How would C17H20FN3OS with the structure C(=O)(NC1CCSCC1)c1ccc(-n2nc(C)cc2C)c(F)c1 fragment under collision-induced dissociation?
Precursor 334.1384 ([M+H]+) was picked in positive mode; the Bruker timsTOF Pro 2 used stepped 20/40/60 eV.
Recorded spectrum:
Mass       intensity  Annotation
101.0403   3
103.0546   2
128.0502   2
130.0655   3
135.0484   10         C8H6FN+
148.0562   9          C9H7FN+
150.0673   6
169.0762   2          C11H9N2+
176.0512   2          C10H7FNO+
189.0826   10         C11H10FN2+
190.0899   7          C11H11FN2+
191.0979   7          C11H12FN2+
217.0781   61         C12H10FN2O+
234.1043   20         C12H13FN3O+
334.1392   100        C17H21FN3OS+
